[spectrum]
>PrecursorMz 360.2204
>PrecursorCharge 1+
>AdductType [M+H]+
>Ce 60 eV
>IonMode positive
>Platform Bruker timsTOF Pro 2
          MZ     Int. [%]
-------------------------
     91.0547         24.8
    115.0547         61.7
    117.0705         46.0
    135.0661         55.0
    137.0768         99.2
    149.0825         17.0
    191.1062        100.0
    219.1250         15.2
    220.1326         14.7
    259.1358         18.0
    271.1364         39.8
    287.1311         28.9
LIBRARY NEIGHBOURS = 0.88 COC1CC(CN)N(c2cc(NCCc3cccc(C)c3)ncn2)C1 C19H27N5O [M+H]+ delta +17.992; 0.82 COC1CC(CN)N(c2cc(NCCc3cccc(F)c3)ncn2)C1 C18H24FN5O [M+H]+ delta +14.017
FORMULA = C19H26FN5O
PRECURSOR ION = C19H27FN5O+
FRAGMENTS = 287.1311 C15H16FN4O+, 271.1364 C15H16FN4+, 259.1358 C14H16FN4+, 191.1062 C10H13N3O+, 137.0768 C9H10F+, 135.0661 C6H7N4+, 115.0547 C9H7+, 91.0547 C7H7+
SMILES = COC1CC(CN)N(c2cc(NCCc3ccc(F)cc3C)ncn2)C1
